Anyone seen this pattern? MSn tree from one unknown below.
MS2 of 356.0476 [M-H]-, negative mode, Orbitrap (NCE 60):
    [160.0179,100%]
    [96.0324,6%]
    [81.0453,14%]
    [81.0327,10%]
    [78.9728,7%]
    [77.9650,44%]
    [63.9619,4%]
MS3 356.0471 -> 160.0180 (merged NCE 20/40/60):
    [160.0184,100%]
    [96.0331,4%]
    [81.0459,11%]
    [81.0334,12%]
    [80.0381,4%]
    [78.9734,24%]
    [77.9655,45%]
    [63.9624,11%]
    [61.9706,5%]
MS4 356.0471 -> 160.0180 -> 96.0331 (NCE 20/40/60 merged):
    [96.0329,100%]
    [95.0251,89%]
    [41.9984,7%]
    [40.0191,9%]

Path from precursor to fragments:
C14H15ClN3O4S- -(C10H9ClO2)-> C4H6N3O2S-
{"formula": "C14H16ClN3O4S", "smiles": "Cn1cnc(S(=O)(=O)NCC(Cc2ccccc2Cl)C(=O)O)c1"}
